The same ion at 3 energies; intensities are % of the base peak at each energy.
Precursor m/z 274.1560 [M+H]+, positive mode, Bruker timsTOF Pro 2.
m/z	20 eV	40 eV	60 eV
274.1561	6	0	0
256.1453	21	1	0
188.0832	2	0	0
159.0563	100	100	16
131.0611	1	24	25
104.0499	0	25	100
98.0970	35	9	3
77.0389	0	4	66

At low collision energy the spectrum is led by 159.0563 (C9H7N2O+); at high energy, 104.0499 (C7H6N+) takes over.
{"fragments": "256.1453 C15H18N3O+; 159.0563 C9H7N2O+; 131.0611 C8H7N2+; 104.0499 C7H6N+; 98.0970 C6H12N+; 77.0389 C6H5+", "formula": "C15H19N3O2", "smiles": "Cc1cc(C(=O)N2CCCC2(C)CO)c2n[nH]cc2c1"}
